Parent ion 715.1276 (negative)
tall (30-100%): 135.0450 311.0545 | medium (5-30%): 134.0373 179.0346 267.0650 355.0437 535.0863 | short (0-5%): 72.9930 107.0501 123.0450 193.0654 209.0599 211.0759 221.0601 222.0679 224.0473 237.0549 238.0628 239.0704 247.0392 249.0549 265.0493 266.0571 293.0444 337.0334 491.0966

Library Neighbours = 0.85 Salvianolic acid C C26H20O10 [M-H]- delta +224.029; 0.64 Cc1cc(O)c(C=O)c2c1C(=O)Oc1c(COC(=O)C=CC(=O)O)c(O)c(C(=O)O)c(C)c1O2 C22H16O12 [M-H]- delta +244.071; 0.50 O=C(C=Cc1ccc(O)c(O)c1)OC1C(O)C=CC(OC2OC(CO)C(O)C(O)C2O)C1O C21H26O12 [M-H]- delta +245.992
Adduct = [M-H]-
Neutral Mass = 716.1377
Formula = C36H28O16
Precursor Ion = C36H27O16-
Fragments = 535.0863 C27H19O12-, 355.0437 C18H11O8-, 311.0545 C17H11O6-, 267.0650 C16H11O4-, 239.0704 C15H11O3-, 179.0346 C9H7O4-, 135.0450 C8H7O2-, 134.0373 C8H6O2-
Name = Schizotenuin A
Smiles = c1cc(O)c(O)cc1CC(OC(=O)C=Cc1cc(O)c2oc(-c3ccc(O)c(O)c3)c(C(=O)OC(Cc3ccc(O)c(O)c3)C(=O)O)c2c1)C(=O)O
Main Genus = Lycopus
Instrument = Orbitrap ID-X
Collision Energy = NCE 20/30/60 merged
